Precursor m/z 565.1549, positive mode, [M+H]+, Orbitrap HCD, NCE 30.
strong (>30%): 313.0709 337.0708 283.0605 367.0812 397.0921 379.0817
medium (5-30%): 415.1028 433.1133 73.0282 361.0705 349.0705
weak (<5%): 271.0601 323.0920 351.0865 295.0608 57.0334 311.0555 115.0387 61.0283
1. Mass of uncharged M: 564.1479
2. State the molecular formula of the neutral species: C26H28O14
3. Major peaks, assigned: 433.1133 C21H21O10+, 415.1028 C21H19O9+, 397.0921 C21H17O8+, 379.0817 C21H15O7+, 367.0812 C20H15O7+, 337.0708 C19H13O6+, 313.0709 C17H13O6+, 283.0605 C16H11O5+
4. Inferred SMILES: O=c1cc(-c2ccc(O)cc2)oc2cc(O)c(C3OC(CO)C(O)C(O)C3OC3OCC(O)C(O)C3O)c(O)c12
5. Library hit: Isovitexin 2''-O-arabinoside
